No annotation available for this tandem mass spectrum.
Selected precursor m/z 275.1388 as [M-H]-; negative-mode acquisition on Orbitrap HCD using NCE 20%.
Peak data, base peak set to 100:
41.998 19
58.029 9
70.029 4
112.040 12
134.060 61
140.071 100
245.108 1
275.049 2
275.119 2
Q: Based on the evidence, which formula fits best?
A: C15H20N2O3
Q: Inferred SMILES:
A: O=C(NCCC1(O)CCC1)Nc1cccc2c1CCO2
